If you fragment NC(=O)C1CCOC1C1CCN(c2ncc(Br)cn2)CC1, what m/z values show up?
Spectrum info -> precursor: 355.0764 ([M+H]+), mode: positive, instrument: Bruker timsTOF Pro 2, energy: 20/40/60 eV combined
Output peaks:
(355.077, 100) = C14H20BrN4O2+ | (185.967, 90) = C5H5BrN3+ | (338.050, 26) = C14H17BrN3O2+ | (107.048, 13) = C7H7O+ | (170.118, 13) = C9H16NO2+ | (91.055, 11) = C7H7+ | (152.108, 8) = C9H14NO+ | (252.013, 7) = C10H11BrN3+ | (199.982, 7) = C6H7BrN3+ | (119.086, 7) = C9H11+ | (79.054, 7) = C6H7+.
